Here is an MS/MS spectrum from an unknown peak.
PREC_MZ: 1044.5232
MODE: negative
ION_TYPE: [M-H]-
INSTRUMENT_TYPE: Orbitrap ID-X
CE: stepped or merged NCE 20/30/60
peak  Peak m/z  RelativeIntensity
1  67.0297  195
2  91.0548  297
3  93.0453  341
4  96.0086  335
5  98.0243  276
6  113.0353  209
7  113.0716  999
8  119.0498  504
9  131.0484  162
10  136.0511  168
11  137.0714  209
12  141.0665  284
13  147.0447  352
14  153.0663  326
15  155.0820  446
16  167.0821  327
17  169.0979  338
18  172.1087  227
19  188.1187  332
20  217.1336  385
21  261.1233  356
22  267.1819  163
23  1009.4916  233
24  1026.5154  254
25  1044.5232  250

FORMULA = C50H71N13O12
SMILES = c1ccccc1CC(NC(=O)C1CCCN1C(=O)C(Cc1cnc[nH]1)NC(=O)C(NC(=O)C(Cc1ccc(O)cc1)NC(=O)C(NC(=O)C(CCCN=C(N)N)NC(=O)C(N)CC(=O)O)C(C)C)C(C)CC)C(=O)O
NAME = Angiotensin ii
